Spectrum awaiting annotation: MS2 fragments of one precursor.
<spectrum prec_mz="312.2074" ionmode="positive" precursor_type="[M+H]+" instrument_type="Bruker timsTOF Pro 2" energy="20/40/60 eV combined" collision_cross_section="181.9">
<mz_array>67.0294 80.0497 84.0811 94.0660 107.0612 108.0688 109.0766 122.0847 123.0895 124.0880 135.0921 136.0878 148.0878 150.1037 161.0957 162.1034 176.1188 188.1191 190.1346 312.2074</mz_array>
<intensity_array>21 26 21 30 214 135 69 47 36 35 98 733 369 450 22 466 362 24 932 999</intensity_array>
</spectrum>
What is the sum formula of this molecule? C19H25N3O
Which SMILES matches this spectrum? Cc1cc(C)nc(N2CCC(Oc3c(C)cccc3C)CC2)n1
